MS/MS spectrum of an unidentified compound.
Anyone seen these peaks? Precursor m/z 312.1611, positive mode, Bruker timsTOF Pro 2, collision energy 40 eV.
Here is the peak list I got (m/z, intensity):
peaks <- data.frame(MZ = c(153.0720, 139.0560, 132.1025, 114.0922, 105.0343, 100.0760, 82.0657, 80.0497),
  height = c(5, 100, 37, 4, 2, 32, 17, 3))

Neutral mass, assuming [M+H]+: 312.1611 - 1.0073 = 311.1538 Da.
10 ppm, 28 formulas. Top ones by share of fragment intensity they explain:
C16H22FNO4 +1.7 ppm, 100%
C10H26N5O2PS -2.1 ppm, 99%
C19H21NO3 +5.4 ppm, 100%
C14H19F2N5O -6.2 ppm, 100%
Fragment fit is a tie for C16H22FNO4 and C19H21NO3. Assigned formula C16H22FNO4 (+1.7 ppm, RDBE 6).
Main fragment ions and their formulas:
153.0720 C9H10FO+, loss of C7H13NO3
139.0560 C8H8FO+, loss of C8H15NO3
132.1025 C6H14NO2+, loss of C10H9FO2
100.0760 C5H10NO+, loss of C11H13FO3
82.0657 C5H8N+, loss of C11H15FO4
Result: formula C16H22FNO4, SMILES COc1ccc(CCC(=O)N2CC(OC)CC2CO)cc1F
